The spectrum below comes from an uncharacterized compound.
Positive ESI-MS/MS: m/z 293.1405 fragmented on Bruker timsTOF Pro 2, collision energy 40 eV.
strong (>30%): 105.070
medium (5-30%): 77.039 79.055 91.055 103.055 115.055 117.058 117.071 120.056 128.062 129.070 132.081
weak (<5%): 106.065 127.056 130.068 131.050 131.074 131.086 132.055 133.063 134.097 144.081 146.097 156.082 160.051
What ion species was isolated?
[M+H]+
Exact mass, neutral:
292.1324
Neutral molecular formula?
C17H16N4O
Structure, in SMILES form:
n1nn(CC(=O)NC2CC2c2ccccc2)c2ccccc12
